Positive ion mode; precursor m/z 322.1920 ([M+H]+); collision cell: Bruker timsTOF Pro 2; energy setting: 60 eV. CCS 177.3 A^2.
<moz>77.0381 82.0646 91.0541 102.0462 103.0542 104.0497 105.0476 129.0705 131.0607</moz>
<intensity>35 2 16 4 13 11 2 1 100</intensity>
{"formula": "C20H23N3O", "fragments": "131.0607 C8H7N2+, 91.0541 C7H7+, 77.0381 C6H5+", "smiles": "c1ccc(C2(CO)CCCN(Cc3ccc4cn[nH]c4c3)C2)cc1", "name": "{1-[(1H-indazol-6-yl)methyl]-3-phenylpiperidin-3-yl}methanol"}
